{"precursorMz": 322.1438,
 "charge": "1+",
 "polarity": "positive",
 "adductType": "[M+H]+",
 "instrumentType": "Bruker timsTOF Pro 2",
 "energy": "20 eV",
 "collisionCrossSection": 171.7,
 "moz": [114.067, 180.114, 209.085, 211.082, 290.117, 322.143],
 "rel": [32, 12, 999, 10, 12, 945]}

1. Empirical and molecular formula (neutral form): C15H20ClN5O
2. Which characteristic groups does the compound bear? methoxy, tertiary amine, pyridine, piperidine, aryl chloride
3. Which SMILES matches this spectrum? COCc1n[nH]c(C2CCCCN2Cc2ccncc2Cl)n1
